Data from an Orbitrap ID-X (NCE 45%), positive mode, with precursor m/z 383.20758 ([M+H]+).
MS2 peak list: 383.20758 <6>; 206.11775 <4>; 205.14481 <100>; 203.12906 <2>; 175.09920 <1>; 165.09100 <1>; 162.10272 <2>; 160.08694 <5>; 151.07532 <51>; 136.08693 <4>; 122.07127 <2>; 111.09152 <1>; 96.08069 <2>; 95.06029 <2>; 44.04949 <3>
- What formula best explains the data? C21H26N4O3
- Structure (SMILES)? COc1ccc(CC(=O)N2CC3CN(c4nccc(C)n4)CC3C2)cc1OC
